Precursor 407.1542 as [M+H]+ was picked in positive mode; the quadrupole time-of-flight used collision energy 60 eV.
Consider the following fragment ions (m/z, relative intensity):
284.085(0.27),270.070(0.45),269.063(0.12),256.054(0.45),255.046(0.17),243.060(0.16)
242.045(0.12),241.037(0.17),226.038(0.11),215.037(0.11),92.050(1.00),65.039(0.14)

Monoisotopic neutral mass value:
406.1463
Precursor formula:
C22H23N4O2S+
Can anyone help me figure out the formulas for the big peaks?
284.085 C15H14N3OS+; 92.050 C6H6N+; 65.039 C5H5+
Q: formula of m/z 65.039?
C5H5+
The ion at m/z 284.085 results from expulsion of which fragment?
C7H9NO
Formula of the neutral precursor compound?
C22H22N4O2S
How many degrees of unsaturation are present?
14
Functional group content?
alcohol, methoxy, aniline nitrogen, benzene ring, pyridine, thiophene, pyrimidine
Which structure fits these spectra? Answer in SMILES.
C(c1cccnc1)N(CCCO)c1ncnc2scc(-c3ccc(OC)cc3)c12
